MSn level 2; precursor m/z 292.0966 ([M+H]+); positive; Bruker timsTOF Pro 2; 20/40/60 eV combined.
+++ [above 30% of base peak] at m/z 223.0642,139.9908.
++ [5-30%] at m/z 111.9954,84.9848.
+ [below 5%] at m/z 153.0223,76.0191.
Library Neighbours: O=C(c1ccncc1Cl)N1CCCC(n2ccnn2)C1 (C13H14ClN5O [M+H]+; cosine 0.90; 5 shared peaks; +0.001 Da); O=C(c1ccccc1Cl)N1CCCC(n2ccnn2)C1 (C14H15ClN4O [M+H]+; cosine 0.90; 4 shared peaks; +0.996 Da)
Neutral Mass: 291.0887
Formula: C13H14ClN5O
Fragments: 223.0642 C11H12ClN2O+, 139.9908 C6H3ClNO+, 111.9954 C5H3ClN+
Groups: amide; pyridine; pyrrolidine; aryl chloride
Smiles: O=C(c1ccncc1Cl)N1CCCC1Cn1ccnn1
